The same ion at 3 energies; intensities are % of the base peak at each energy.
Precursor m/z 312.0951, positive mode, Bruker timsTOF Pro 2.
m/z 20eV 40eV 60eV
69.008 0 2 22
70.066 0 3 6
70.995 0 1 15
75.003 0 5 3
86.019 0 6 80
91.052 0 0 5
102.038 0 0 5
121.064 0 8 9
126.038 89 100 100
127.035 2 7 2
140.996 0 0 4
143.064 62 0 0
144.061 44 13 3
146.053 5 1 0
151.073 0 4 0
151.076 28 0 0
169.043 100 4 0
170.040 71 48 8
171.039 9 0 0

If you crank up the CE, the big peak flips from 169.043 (C7H9N2OS+) to 126.038 (C6H8NS+).
{"adduct": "[M+H]+", "formula": "C12H17N5OS2", "smiles": "CCCc1nnc(NC(=O)NCc2nc(C)c(C)s2)s1", "name": "1-[(4,5-dimethyl-1,3-thiazol-2-yl)methyl]-3-(5-propyl-1,3,4-thiadiazol-2-yl)urea"}
